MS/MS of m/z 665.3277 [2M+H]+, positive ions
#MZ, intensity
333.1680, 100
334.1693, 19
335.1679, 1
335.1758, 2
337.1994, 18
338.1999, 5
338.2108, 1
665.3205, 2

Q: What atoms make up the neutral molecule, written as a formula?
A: C15H20N6O3
Q: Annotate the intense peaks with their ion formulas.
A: 333.1680 C15H21N6O3+
Q: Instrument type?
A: Bruker timsTOF Pro 2
Q: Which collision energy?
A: 20 eV
Q: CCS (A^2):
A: 239.7
